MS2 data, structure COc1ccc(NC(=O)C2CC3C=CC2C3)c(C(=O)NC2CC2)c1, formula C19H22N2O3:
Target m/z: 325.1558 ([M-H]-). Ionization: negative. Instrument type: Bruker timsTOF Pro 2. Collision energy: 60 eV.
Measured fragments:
mz = [106.0306, 107.0387, 118.0296, 132.0453, 134.0249, 144.0448, 159.0329, 160.0278, 160.0405, 161.0355, 161.0480, 186.0433, 188.0349, 216.0672, 217.0607, 225.0671]
intensity = [12, 11, 13, 13, 100, 8, 16, 12, 52, 26, 47, 28, 15, 15, 9, 14]
ann = ["", "C6H5NO-", "C7H4NO-", "C8H6NO-", "", "C9H6NO-", "C9H5NO2-", "", "C9H6NO2-", "C8H5N2O2-", "C9H7NO2-", "C10H6N2O2-", "C10H6NO3-", "C12H10NO3-", "C11H9N2O3-", "C13H9N2O2-"]
